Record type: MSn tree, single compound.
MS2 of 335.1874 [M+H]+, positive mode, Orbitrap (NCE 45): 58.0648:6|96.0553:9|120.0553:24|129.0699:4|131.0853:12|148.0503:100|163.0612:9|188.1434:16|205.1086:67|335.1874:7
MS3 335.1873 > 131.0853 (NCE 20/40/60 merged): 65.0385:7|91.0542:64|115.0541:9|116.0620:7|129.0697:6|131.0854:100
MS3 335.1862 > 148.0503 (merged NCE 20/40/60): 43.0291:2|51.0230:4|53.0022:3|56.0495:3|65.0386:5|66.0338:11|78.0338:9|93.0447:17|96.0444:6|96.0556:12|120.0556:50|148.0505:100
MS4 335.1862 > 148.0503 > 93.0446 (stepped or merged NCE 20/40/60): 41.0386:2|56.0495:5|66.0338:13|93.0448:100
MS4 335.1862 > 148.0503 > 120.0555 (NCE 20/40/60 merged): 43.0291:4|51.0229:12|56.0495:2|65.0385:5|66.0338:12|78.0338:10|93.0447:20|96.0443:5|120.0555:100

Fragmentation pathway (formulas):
C20H23N4O+ -(C10H12N4O)-> C10H11+
C20H23N4O+ -(C13H17N)-> C7H6N3O+ -(C2HNO)-> C5H5N2+
C20H23N4O+ -(C13H17N)-> C7H6N3O+ -(CO)-> C6H6N3+
Formula: C20H22N4O
Smiles: CCCN(C(=O)c1ccc2nncn2c1)C1CCc2ccccc2C1
Name: N-propyl-N-(1,2,3,4-tetrahydronaphthalen-2-yl)-[1,2,4]triazolo[4,3-a]pyridine-6-carboxamide
